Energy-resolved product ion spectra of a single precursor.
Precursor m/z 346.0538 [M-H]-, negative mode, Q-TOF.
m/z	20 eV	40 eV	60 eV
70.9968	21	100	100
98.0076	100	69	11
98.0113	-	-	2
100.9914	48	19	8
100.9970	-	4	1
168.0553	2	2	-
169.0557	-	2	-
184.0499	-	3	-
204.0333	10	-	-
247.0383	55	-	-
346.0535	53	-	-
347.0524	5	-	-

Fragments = 247.0383 C11H8ClN4O-, 100.9914 C3H2ClN2-, 98.0076 C4H4NS-
Formula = C15H14ClN5OS
Smiles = Cc1ccc(CNC(=O)c2scnc2C)c(-n2cc(Cl)cn2)n1
